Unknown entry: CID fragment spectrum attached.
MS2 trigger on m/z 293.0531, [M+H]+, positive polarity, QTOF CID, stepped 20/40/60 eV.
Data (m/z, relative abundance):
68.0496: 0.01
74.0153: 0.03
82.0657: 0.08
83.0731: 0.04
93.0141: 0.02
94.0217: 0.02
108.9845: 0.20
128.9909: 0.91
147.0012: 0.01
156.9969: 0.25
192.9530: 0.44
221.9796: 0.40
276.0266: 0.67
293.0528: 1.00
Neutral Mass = 292.0449
Fragments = 276.0266 C11H12ClFNO2S+, 192.9530 C6H3ClFO2S+, 128.9909 C6H3ClF+
Formula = C11H14ClFN2O2S
Rdbe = 5
Smiles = NCC1CCN(S(=O)(=O)c2ccc(F)c(Cl)c2)C1
